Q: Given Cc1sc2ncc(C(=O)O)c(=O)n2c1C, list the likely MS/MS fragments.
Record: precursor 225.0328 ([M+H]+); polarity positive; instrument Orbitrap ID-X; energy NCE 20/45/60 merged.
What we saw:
225.033	100 = C9H9N2O3S+;
207.022	49 = C9H7N2O2S+;
157.043	92;
139.032	37 = C6H7N2S+;
70.995	13;
53.038	52
